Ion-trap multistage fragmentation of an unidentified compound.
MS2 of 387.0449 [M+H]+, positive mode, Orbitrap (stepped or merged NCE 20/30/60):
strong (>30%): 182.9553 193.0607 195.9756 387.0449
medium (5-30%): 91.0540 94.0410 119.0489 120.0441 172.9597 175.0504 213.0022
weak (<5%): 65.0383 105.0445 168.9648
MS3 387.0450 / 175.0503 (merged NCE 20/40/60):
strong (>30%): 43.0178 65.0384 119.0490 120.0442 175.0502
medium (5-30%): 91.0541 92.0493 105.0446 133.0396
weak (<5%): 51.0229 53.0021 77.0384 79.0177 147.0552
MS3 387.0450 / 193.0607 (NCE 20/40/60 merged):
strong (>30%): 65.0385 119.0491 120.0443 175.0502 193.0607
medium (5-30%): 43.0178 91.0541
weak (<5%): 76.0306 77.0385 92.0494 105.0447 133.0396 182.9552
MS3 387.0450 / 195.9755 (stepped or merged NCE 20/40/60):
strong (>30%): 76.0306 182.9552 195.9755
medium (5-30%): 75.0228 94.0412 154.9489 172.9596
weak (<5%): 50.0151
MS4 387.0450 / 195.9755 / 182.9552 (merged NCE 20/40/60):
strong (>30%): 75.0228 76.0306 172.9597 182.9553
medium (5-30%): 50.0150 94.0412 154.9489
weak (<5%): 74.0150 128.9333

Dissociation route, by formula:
C17H16BrN4O2+, minus C8H9BrN2 gives C9H7N2O2+
C17H16BrN4O2+, minus C9H9N3O2 gives C8H7BrN+
formula: C17H15BrN4O2
smiles: Cc1ccc(-c2cc(C(=O)NN=C(C)c3ccc(Br)cc3)n[nH]2)o1
